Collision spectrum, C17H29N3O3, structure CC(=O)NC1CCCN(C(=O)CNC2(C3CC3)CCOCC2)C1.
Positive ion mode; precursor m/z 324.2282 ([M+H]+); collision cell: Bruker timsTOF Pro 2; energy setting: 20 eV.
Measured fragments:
#mass, Int.
79.055, 2
81.071, 4
125.097, 6
143.118, 10
200.140, 100
324.229, 5
